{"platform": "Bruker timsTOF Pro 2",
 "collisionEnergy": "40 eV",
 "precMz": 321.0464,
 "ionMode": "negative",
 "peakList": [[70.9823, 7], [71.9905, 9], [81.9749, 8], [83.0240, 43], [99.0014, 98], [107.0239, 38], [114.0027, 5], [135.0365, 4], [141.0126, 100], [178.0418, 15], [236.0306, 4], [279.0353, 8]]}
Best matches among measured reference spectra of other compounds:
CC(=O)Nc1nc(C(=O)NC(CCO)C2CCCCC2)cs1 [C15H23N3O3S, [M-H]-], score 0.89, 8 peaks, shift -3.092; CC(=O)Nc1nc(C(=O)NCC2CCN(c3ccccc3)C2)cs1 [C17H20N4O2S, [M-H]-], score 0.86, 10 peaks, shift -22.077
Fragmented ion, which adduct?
[M-H]-
Formula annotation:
C13H11FN4O3S
Main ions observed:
279.0353 C11H8FN4O2S-, 236.0306 C10H7FN3OS-, 141.0126 C5H5N2OS-, 99.0014 C3H3N2S-, 81.9749 C3NS-
Precursor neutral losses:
C2H2O (ketene) to 279.0353
Please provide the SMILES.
CC(=O)Nc1nc(C(=O)Nc2ccc(F)c(C(N)=O)c2)cs1
